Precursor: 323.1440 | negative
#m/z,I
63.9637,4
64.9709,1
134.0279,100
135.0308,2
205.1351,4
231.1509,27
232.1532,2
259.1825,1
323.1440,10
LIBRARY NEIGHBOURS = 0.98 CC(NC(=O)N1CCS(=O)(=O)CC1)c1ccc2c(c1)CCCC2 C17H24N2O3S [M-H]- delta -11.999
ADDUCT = [M-H]-
CANDIDATE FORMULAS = C16H24N2O3S (+1.6 ppm), C12H23F2N4O2P (-4.3 ppm), C9H18F6N6 (+4.8 ppm); 40 CHNOPSFCl formulas within 10 ppm
FORMULA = C16H24N2O3S
FRAGMENTS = 231.1509 C14H19N2O-; 205.1351 C12H17N2O-; 134.0279 C4H8NO2S-; 63.9637 O2S-
GROUPS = sulfone, urea, benzene ring
SMILES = N1(C(=O)NCC(C)(C)Cc2ccccc2)CCS(=O)(=O)CC1
NAME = N-(2,2-dimethyl-3-phenylpropyl)-1,1-dioxo-1lambda6-thiomorpholine-4-carboxamide
INSTRUMENT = Bruker timsTOF Pro 2
COLLISION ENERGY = 20/40/60 eV combined
CCS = 176.8
